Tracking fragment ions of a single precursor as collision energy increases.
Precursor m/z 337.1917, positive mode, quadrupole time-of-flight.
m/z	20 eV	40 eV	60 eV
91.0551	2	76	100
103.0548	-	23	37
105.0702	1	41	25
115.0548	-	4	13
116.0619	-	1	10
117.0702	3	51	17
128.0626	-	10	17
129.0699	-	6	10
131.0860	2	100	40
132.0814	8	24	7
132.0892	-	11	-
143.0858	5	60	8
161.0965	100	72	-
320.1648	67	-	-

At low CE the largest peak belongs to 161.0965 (C11H13O+); by high CE, 91.0551 (C7H7+) is largest.
1. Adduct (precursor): [M+H]+
2. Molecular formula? C21H24N2O2
3. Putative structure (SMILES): NC1c2ccccc2CC1NC(=O)C1(c2ccccc2)CCOCC1
4. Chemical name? N-[(1R,2R)-1-amino-2,3-dihydro-1H-inden-2-yl]-4-phenyloxane-4-carboxamide
